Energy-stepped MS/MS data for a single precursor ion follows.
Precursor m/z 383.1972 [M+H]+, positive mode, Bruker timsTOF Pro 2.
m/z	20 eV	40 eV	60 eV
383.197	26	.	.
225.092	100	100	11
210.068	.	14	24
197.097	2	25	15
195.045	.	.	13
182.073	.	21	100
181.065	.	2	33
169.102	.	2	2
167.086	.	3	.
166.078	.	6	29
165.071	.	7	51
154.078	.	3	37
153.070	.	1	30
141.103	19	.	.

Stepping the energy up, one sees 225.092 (C15H13O2+) lose its lead to 182.073 (C13H10O+).
fragments: 225.092 C15H13O2+; 210.068 C14H10O2+; 197.097 C14H13O+; 182.073 C13H10O+; 181.065 C13H9O+; 166.078 C13H10+; 165.071 C13H9+; 154.078 C12H10+
formula: C22H26N2O4
smiles: CNC(=O)CC1CN(C(=O)c2cc(OC)ccc2-c2ccccc2C)CC1O
name: rac-2-[(3R,4S)-4-hydroxy-1-{4-methoxy-2'-methyl-[1,1'-biphenyl]-2-carbonyl}pyrrolidin-3-yl]-N-methylacetamide
